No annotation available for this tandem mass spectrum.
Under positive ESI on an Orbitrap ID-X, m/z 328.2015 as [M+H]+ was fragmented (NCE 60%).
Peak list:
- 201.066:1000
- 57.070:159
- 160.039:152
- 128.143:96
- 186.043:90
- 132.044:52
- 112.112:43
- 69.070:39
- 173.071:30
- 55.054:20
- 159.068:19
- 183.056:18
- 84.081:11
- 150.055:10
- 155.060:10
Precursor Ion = C19H26N3O2+
Formula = C19H25N3O2
Rdbe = 9
Smiles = c1(NC(=O)N2CCC(C(C)(C)C)C2)ccc2ccn(C)c(=O)c2c1
